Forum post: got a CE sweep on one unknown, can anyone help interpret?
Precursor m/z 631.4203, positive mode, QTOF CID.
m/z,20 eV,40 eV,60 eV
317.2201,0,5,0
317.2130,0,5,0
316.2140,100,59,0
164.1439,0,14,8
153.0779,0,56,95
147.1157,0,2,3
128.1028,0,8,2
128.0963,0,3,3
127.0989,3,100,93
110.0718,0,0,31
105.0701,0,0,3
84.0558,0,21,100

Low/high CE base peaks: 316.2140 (C17H26N5O+) / 84.0558 (C3H6N3+).
Question: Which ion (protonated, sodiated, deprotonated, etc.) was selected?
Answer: [2M+H]+
Question: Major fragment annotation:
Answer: 316.2140 C17H26N5O+; 164.1439 C11H18N+; 153.0779 C6H9N4O+; 127.0989 C5H11N4+; 110.0718 C5H8N3+; 84.0558 C3H6N3+
Question: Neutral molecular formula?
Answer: C17H25N5O
Question: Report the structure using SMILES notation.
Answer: Cc1ccccc1C(C)(C)CNC(=O)NC(C)c1nncn1C
Question: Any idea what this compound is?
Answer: 1-[2-methyl-2-(2-methylphenyl)propyl]-3-[1-(4-methyl-4H-1,2,4-triazol-3-yl)ethyl]urea
